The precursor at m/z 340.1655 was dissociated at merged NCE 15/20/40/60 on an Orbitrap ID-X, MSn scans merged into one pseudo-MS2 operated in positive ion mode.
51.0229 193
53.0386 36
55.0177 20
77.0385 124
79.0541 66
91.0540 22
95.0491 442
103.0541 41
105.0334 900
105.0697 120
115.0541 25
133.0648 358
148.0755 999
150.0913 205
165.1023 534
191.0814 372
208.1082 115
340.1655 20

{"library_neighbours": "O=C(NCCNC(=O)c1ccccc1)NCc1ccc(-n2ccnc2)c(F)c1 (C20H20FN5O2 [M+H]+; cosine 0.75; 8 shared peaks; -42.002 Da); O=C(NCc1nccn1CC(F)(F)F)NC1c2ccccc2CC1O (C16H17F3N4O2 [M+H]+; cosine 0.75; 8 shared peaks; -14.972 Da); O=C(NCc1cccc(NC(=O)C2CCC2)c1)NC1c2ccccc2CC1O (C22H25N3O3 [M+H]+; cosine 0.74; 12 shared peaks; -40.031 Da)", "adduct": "[M+H]+", "formula": "C19H21N3O3", "fragments": "191.0814 C10H11N2O2+; 165.1023 C9H13N2O+; 148.0755 C9H10NO+; 133.0648 C9H9O+; 105.0334 C7H5O+", "smiles": "O=C(NCCNC(=O)c1ccccc1)NC1c2ccccc2CC1O"}
